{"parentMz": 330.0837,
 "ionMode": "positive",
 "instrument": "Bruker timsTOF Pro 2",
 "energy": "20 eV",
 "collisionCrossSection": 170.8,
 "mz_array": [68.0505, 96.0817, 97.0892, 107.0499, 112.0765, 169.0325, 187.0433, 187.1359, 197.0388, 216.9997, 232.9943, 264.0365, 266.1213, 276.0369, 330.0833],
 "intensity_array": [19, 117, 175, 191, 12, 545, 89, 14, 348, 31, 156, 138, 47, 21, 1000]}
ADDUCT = [M+H-H2O]+
NEUTRAL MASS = 347.0861
FORMULA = C14H21NO5S2
RDBE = 5
SMILES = Cc1ccc(S(C)(=O)=O)cc1S(=O)(=O)N(C)CC1(O)CCC1
